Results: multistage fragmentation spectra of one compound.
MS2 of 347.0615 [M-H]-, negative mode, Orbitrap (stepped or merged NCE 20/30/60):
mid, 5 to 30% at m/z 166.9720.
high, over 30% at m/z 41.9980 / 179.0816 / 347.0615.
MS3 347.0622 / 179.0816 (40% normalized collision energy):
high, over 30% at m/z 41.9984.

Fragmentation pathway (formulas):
C17H16ClN2O2S-, minus C8H5ClS gives C9H11N2O2-
Formula	C17H17ClN2O2S
Smiles	CC1(C)CC(=O)CC(=NNC(=O)c2sc3ccccc3c2Cl)C1
